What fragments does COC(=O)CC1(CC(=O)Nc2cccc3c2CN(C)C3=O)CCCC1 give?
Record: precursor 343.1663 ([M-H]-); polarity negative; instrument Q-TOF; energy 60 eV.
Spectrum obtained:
strong (>30%): 146.049 [C8H6N2O-] 161.072 [C9H9N2O-]
medium (5-30%): 107.051 [C7H7O-] 117.046 [C7H5N2-] 123.081 [C8H11O-]
weak (<5%): 104.052 [C7H6N-] 121.067 [C8H9O-] 134.060
